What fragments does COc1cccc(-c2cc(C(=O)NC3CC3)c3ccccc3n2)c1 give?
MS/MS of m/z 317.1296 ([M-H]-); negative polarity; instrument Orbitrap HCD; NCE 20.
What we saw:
**Major, above 30% of base peak** 234.0912 [C16H12NO-], 317.1282 [C20H17N2O2-]
**Moderate, 5-30%** 82.0291 [C4H4NO-], 248.1068, 252.1014
**Minor, below 5%** 264.1024 [C17H14NO2-], 272.1065 [C19H14NO-]
